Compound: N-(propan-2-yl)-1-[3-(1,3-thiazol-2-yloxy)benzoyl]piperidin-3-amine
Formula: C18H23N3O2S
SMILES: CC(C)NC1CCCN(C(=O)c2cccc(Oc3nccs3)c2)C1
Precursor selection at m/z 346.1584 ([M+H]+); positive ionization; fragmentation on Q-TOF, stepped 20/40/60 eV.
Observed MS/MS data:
strong (>30%): 176.0171 [C9H6NOS+] 204.0121 [C10H6NO2S+] 346.1596 [C18H24N3O2S+]
medium (5-30%): 75.0231 [C6H3+] 89.0388 [C7H5+] 116.0499 [C8H6N+] 148.0220 [C8H6NS+] 206.0091 287.0857 [C15H15N2O2S+]
weak (<5%): 103.0182 [C7H3O+] 104.0498 [C7H6N+] 121.0110 178.0128 289.0835
